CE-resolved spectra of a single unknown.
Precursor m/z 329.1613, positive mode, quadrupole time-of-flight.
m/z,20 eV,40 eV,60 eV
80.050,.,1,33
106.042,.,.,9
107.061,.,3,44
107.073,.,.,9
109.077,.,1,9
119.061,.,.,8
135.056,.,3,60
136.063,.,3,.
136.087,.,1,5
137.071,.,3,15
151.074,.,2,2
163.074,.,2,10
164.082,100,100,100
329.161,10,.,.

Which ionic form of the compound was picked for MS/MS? [M+H]+
What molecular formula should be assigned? C17H20N4O3
Report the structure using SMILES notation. CCOc1ccccc1NC(=O)CN1CCc2n[nH]c(=O)cc2C1
Putative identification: N-(2-ethoxyphenyl)-2-{3-oxo-2H,3H,5H,6H,7H,8H-pyrido[4,3-c]pyridazin-6-yl}acetamide
